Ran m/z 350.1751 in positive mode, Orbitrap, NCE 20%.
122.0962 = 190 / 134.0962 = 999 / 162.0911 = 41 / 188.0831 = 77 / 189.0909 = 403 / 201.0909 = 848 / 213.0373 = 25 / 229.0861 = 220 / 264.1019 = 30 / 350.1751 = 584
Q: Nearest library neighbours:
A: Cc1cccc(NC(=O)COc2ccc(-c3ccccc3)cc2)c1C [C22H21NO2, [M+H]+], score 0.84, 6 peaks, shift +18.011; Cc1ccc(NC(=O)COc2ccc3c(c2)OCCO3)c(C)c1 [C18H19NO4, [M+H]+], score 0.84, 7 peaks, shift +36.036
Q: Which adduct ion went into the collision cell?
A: [M+H]+
Q: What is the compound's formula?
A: C22H23NO3
Q: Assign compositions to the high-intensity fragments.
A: 264.1019 C17H14NO2+; 229.0861 C14H13O3+; 201.0909 C13H13O2+; 189.0909 C12H13O2+; 188.0831 C12H12O2+; 162.0911 C10H12NO+; 134.0962 C9H12N+; 122.0962 C8H12N+
Q: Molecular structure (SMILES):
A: c12c(oc3ccc(OCC(=O)Nc4cc(C)ccc4C)cc13)CCCC2
